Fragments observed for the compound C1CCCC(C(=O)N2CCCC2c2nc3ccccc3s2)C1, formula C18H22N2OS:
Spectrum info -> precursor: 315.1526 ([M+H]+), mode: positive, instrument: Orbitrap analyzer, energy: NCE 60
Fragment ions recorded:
m/e            INTENSITY %    Annotation
83.085         100            C6H11+
70.065         80             C4H8N+
136.021        70             C7H6NS+
55.054         64             C4H7+
188.053        31             C11H10NS+
173.029        11             C10H7NS+
119.049        2              C8H7O+
